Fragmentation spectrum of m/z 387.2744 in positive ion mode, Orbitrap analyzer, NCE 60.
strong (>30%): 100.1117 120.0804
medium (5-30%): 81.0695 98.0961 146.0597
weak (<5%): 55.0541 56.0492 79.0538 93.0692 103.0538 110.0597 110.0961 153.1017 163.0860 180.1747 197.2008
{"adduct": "[M+H]+", "formula": "C22H34N4O2", "diagnostic_ions": "120.0804 = phenylalanine immonium", "smiles": "CC1CCN(C2CCC(NC(=O)C(Cc3ccccc3)NC(N)=O)CC2)CC1"}
